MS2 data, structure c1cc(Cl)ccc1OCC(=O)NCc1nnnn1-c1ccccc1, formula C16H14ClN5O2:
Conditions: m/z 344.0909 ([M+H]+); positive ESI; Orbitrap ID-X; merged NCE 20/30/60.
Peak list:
# m/z|Relative|annotation
42.0337|0.710|C2H4N+
77.0382|0.093|C6H5+
95.0487|0.316|C6H7O+
104.0491|0.155|C7H6N+
105.0443|0.157|
113.0149|0.493|C6H6Cl+
119.0601|0.754|
129.0098|0.135|C6H6ClO+
131.0601|0.966|
132.0679|0.054|
139.0054|0.360|
141.0099|1.000|C7H6ClO+
146.0710|0.131|
158.0473|0.080|
170.0368|0.094|C8H9ClNO+
173.0709|0.049|
188.0931|0.172|C9H10N5+
198.0316|0.369|C9H9ClNO2+
301.0740|0.150|
344.0905|0.353|C16H15ClN5O2+
